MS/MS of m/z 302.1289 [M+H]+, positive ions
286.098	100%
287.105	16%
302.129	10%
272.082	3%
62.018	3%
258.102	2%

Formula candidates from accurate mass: C19H15N3O (+0.4 ppm), C9H24N3O4PS (-3.0 ppm), C10H21ClFN3O4 (+3.9 ppm), C14H15F4N3 (+4.7 ppm); 18 CHNOPSFCl formulas within 5 ppm. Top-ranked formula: C19H15N3O. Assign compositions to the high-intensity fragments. 287.105 C18H13N3O+; 286.098 C18H12N3O+; 272.082 C17H10N3O+. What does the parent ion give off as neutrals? CH3 (a methyl radical) to 287.105. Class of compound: Diazanaphthalenes. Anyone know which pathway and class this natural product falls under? Alkaloids > Tryptophan alkaloids. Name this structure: Dehydroevodiamine. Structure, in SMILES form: c12ccccc1N(C)C1=C3N=c4ccccc4=C3CCN1C2=O. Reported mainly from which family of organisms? Rutaceae. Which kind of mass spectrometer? Orbitrap ID-X. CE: NCE 60%.
